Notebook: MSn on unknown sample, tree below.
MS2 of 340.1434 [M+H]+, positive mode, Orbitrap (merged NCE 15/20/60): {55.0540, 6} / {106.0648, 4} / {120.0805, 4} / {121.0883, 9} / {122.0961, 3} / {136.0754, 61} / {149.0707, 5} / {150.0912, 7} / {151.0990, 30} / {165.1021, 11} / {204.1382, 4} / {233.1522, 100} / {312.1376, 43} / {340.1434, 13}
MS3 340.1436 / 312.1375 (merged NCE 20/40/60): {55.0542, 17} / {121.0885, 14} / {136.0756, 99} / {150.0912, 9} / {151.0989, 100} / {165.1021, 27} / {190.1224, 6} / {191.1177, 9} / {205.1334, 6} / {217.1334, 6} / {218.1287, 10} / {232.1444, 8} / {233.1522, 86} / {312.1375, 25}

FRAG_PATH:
C14H22N5O3S+, minus N2 gives C14H22N3O3S+
FORMULA	C14H21N5O3S
SMILES	c1(OC)c(C)cnc(Cn2nnc(C(C)(C)S(C)(=O)=O)n2)c1C
